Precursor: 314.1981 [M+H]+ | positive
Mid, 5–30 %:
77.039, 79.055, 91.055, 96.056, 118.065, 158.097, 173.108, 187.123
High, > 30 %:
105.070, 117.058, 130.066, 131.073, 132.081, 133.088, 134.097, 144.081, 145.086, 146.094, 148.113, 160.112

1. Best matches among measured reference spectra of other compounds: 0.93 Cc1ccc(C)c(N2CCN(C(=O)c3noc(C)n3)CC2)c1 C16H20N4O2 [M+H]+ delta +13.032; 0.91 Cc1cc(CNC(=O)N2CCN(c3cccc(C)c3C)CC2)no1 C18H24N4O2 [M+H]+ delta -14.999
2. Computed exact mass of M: 313.1903
3. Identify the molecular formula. C17H23N5O
4. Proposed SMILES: Cc1ccc(C)c(N2CCN(C(=O)C(C)n3cncn3)CC2)c1
5. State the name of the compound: 1-[4-(2,5-dimethylphenyl)piperazin-1-yl]-2-(1H-1,2,4-triazol-1-yl)propan-1-one
6. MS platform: Bruker timsTOF Pro 2
7. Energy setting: 60 eV
8. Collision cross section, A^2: 173.2
